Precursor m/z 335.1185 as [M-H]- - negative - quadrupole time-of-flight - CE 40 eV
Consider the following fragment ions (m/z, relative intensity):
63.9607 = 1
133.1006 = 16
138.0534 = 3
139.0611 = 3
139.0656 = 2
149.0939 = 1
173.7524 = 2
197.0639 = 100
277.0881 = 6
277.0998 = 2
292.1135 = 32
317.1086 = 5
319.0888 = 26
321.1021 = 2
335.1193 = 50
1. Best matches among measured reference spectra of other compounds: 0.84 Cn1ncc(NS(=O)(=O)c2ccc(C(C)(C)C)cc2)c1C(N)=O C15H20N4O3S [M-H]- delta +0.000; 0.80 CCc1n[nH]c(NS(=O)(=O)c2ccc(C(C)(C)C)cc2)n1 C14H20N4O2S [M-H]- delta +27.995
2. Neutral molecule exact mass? 336.1256
3. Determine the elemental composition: C15H20N4O3S
4. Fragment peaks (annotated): 319.0888 C14H15N4O3S-; 317.1086 C15H17N4O2S-; 292.1135 C14H18N3O2S-; 197.0639 C10H13O2S-
5. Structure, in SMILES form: Cn1cc(NS(=O)(=O)c2ccc(C(C)(C)C)cc2)c(C(N)=O)n1
